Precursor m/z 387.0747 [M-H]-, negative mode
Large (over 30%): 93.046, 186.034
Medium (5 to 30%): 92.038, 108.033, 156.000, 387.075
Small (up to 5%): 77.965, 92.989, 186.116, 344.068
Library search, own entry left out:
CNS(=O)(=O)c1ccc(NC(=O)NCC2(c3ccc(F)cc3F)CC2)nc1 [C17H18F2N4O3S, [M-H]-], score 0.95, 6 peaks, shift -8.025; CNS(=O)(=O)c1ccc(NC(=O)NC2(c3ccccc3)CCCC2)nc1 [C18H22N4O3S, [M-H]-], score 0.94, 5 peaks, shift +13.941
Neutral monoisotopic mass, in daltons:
388.0817
Q: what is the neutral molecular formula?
C15H15F3N4O3S
Deduce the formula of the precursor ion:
C15H14F3N4O3S-
What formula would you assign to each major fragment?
186.034 C6H8N3O2S-; 93.046 C5H5N2-; 92.038 C5H4N2-
What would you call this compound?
3-[5-(methylsulfamoyl)pyridin-2-yl]-1-{[3-(trifluoromethyl)phenyl]methyl}urea
Proposed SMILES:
CNS(=O)(=O)c1ccc(NC(=O)NCc2cccc(C(F)(F)F)c2)nc1
MS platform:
Bruker timsTOF Pro 2
Which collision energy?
20/40/60 eV combined
Collision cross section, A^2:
191.2
